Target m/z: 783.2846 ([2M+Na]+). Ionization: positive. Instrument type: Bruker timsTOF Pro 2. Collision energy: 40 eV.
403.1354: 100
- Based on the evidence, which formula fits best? C18H19F3N4O2
